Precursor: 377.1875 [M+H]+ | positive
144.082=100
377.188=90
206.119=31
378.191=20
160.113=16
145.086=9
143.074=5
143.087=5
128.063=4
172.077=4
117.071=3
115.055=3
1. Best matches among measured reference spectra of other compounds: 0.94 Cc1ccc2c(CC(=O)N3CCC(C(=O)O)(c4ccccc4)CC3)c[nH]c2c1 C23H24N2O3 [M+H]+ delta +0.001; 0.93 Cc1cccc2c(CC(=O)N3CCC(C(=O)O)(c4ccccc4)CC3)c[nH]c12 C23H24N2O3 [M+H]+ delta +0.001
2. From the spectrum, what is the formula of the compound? C23H24N2O3
3. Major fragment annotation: 206.119 C12H16NO2+, 160.113 C11H14N+, 144.082 C10H10N+
4. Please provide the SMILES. c1ccc2[nH]cc(CC(=O)N3CCC(C(=O)O)(c4ccccc4)CC3)c2c1C
5. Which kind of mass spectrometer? Bruker timsTOF Pro 2
6. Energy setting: stepped 20/40/60 eV
7. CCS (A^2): 194.0
